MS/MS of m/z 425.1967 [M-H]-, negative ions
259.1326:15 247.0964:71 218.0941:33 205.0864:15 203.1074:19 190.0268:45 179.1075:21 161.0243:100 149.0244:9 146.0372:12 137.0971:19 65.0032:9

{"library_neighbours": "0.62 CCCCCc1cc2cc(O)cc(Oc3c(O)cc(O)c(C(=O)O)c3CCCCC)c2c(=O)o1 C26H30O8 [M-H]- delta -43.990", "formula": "C25H30O6", "fragments": "247.0964 C14H15O4-, 218.0941 C13H14O3-, 205.0864 C12H13O3-, 203.1074 C13H15O2-, 190.0268 C10H6O4-, 179.1075 C11H15O2-, 161.0243 C9H5O3-, 137.0971 C9H13O-", "class": "Isocoumarins and derivatives", "smiles": "CCCCCc1cc2cc(O)cc(Oc3c(O)cc(O)cc3CCCCC)c2c(=O)o1", "instrument": "Orbitrap ID-X", "collision_energy": "60% (normalized)"}
